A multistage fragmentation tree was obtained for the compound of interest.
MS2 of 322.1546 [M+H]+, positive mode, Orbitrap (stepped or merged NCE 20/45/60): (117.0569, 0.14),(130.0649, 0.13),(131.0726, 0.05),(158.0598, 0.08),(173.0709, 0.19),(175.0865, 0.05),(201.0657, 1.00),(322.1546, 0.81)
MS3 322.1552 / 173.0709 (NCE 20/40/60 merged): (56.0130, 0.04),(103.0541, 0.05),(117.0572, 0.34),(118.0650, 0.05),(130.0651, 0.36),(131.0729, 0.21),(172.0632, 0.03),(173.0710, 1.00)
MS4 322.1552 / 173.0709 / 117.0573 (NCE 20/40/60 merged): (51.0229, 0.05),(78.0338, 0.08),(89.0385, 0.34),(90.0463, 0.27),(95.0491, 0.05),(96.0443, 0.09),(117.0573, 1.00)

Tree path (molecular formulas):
C19H20N3O2+, minus C9H11NO gives C10H9N2O+, minus C2H2NO gives C8H7N+
1. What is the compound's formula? C19H19N3O2
2. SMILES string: O=C(NCCc1ccccc1)NCc1ccc(-c2ccco2)nc1
